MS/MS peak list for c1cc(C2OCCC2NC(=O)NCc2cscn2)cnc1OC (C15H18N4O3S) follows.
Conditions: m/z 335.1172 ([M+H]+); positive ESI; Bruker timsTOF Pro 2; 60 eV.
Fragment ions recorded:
70.995:234 98.006:999[C4H4NS+] 100.002:64 106.065:63[C7H8N+] 110.061:63[C6H8NO+] 116.049:63[C8H6N+] 117.057:116[C8H7N+] 122.061:124[C7H8NO+] 128.049:75[C9H6N+] 133.052:137 138.055:82[C7H8NO2+] 145.052:93 147.056:127[C8H7N2O+] 148.076:80[C9H10NO+] 161.073:73 162.078:66[C9H10N2O+]
